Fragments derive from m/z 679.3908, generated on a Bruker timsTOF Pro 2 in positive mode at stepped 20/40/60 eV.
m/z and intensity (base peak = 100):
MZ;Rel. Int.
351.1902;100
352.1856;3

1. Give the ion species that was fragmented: [2M+Na]+
2. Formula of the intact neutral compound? C17H24N6O
3. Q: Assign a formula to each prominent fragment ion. 351.1902 C17H24N6NaO+
